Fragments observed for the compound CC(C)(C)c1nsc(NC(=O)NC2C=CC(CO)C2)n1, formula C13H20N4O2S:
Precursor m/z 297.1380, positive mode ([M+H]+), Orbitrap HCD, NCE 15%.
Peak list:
TALL (30-100%): 114.091 [C6H12NO+]	201.080 [C7H13N4OS+]
MEDIUM (5-30%): 79.054 [C6H7+]	158.075 [C6H12N3S+]	184.054 [C7H10N3OS+]	297.138 [C13H21N4O2S+]
